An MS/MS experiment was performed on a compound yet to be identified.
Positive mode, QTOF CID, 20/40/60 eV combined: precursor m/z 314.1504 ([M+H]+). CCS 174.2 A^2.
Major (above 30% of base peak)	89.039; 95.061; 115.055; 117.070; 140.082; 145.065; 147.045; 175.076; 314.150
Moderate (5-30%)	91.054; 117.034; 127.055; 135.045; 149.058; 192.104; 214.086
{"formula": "C17H19N3O3", "smiles": "c1c(C2(CNC(=O)Cn3cc(C)cn3)CC2)ccc2c1OCO2"}
